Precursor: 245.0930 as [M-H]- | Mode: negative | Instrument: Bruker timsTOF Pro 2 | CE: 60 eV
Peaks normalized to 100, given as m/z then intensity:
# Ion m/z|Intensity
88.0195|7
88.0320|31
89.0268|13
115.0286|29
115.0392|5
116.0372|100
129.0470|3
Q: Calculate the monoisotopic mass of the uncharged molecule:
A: 246.1004
Q: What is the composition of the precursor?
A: C13H13N2O3-
Q: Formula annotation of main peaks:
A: 115.0392 C5H7O3-; 115.0286 C7H3N2-
Q: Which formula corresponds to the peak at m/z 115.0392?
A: C5H7O3-
Q: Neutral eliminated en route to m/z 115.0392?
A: C8H6N2
Q: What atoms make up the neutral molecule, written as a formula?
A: C13H14N2O3
Q: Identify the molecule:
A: (oxolan-3-yl)methyl 1H-indazole-4-carboxylate
Q: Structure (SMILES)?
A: O=C(OCC1CCOC1)c1cccc2[nH]ncc12
